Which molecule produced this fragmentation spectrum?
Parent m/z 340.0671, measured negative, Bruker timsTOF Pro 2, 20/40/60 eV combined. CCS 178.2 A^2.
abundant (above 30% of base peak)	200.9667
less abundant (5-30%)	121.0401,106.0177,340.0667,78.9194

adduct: [M-H]-
neutral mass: 341.0739
precursor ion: C14H19BrN3O2-
fragments: 200.9667 C6H6BrN2O-, 121.0401 C6H5N2O-, 78.9194 Br-
diagnostic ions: 78.9194 = bromide
formula: C14H20BrN3O2
rdbe: 6
groups: urea; pyridine; aryl bromide
smiles: CC(C)C1(CNC(=O)Nc2cc(=O)n(C)cc2Br)CC1
